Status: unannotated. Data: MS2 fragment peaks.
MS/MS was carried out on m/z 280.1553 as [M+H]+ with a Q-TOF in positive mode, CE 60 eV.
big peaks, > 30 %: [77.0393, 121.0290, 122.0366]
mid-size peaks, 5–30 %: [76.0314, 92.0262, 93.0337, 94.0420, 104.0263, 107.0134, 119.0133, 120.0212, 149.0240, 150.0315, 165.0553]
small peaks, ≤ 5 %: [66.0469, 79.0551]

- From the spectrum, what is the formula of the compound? C15H21NO4
- Top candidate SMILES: COc1cccc(C(=O)N2CCOCC(C)C2)c1OC
- Structure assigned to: 4-(2,3-dimethoxybenzoyl)-6-methyl-1,4-oxazepane
